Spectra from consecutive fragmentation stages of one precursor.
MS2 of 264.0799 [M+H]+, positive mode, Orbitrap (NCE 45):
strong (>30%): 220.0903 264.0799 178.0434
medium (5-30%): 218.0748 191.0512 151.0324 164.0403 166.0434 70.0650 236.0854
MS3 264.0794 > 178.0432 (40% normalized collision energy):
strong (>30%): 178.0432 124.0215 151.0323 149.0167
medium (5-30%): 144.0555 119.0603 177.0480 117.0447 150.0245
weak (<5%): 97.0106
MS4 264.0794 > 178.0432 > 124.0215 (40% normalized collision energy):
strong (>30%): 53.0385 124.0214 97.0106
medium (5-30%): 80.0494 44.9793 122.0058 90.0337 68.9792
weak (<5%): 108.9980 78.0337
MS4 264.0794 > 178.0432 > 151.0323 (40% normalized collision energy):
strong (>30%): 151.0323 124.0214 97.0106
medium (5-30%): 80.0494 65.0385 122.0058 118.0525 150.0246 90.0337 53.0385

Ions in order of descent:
C12H14N3O2S+ -(C4H6O2)-> C8H8N3S+ -(C2H2N2)-> C6H6NS+
C12H14N3O2S+ -(C4H6O2)-> C8H8N3S+ -(CHN)-> C7H7N2S+
FORMULA	C12H13N3O2S
SMILES	Cc1cc2c(N3CCCC3C(=O)O)ncnc2s1
